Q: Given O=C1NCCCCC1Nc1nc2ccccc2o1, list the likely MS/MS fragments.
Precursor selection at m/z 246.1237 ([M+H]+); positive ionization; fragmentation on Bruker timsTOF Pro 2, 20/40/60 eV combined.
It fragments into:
mz: [84.0808, 246.1243, 135.0558, 201.1025, 173.0715, 228.1130, 134.0479]
RelativeIntensity: [100, 90, 21, 10, 6, 3, 2]
label: ["C5H10N+", "C13H16N3O2+", "C7H7N2O+", "C12H13N2O+", "C10H9N2O+", "C13H14N3O+", "C7H6N2O+"]
Collision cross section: 154.0
